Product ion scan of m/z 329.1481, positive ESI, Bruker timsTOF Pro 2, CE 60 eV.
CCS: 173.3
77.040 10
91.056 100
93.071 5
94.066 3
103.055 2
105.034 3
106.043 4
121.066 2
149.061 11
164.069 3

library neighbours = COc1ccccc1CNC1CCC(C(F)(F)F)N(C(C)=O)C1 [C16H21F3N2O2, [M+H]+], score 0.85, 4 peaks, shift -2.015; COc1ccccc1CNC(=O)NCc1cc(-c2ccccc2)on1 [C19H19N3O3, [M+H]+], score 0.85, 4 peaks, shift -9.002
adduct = [M+H]+
neutral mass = 328.1399
formula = C16H19F3N2O2
fragments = 149.061 C9H9O2+
smiles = COc1cccc(C(=O)NCC23CNCC2(C(F)(F)F)C3)c1C
name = rac-3-methoxy-2-methyl-N-{[(1R,5S)-5-(trifluoromethyl)-3-azabicyclo[3.1.0]hexan-1-yl]methyl}benzamide
